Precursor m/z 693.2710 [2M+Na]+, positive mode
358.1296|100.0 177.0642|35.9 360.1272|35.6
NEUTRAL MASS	335.1401
FORMULA	C17H22ClN3O2
PRECURSOR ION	C34H44Cl2N6NaO4+
RDBE	8
INSTRUMENT	Bruker timsTOF Pro 2
COLLISION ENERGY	60 eV
CCS	254.2
